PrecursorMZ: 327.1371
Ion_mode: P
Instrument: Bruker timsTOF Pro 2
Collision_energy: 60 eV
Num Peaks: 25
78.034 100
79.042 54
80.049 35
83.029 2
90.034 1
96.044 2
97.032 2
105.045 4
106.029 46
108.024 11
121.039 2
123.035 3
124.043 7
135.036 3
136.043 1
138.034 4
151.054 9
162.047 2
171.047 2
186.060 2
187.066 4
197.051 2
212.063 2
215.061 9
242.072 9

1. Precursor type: [M+H]+
2. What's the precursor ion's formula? C16H16FN6O+
3. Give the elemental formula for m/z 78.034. C5H4N+
4. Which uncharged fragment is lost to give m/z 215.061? C4H8N4
5. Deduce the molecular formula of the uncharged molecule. C16H15FN6O
6. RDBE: 12
7. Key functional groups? amide; benzene ring; pyridine; aryl fluoride
8. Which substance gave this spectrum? N-{3-fluoro-4-[1-(propan-2-yl)-1H-1,2,3,4-tetrazol-5-yl]phenyl}pyridine-3-carboxamide
9. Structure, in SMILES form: c1cc(-c2nnnn2C(C)C)c(F)cc1NC(=O)c1cccnc1
